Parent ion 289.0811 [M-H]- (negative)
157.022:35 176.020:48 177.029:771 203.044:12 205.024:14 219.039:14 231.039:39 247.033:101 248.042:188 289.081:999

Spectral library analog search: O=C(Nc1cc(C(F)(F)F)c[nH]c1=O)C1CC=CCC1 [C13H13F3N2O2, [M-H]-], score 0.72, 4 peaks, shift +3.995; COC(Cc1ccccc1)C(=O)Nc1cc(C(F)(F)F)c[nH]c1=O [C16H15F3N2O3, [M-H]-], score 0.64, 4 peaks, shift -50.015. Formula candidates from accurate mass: C12H13F3N2O3 (+1.9 ppm), C10H18F3O4P (-3.8 ppm), C11H18ClF3O3 (-4.4 ppm), C20H12F2 (-8.0 ppm), C18H11FN2O (+9.8 ppm); 43 CHNOPSFCl formulas within 10 ppm. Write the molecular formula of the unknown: C12H13F3N2O3. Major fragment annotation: 248.042 C9H7F3N2O3-; 247.033 C9H6F3N2O3-; 231.039 C9H6F3N2O2-; 177.029 C6H4F3N2O-; 157.022 C6H3F2N2O-. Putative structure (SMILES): C=CCOC(C)C(=O)Nc1cc(C(F)(F)F)c[nH]c1=O. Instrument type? Bruker timsTOF Pro 2. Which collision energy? 20 eV. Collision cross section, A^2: 171.7.
